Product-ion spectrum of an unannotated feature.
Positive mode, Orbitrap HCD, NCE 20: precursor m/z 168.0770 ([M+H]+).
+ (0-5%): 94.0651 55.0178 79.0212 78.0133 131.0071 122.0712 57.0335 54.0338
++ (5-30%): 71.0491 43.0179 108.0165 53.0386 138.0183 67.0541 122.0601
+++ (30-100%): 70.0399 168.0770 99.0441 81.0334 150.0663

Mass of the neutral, [M+H]+ basis: 168.0770 - 1.0073 = 167.0697 Da
Just C7H9N3O2 matches inside 5 ppm; mass error +1.5 ppm, RDBE 5.
Subformula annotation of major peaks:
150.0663 C7H8N3O+, loss of water (H2O)
99.0441 C5H7O2+, loss of C2H3N3
81.0334 C5H5O+, loss of C2H5N3O
71.0491 C4H7O+, loss of C3H3N3O
70.0399 C2H4N3+, loss of C5H6O2
67.0541 C5H7+, loss of C2H3N3O2
55.0178 C3H3O+, loss of C4H7N3O
53.0386 C4H5+, loss of C3H5N3O2
43.0179 C2H3O+, loss of C5H7N3O
Each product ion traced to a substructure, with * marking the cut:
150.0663 *C(=O)C1CC(n2ccnn2)C1
99.0441 *C1CC(C(=O)O)C1
81.0334 *C(=O)C1CC(*)C1
70.0399 *n1ccnn1
Formula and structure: C7H9N3O2; O=C(O)C1CC(n2ccnn2)C1
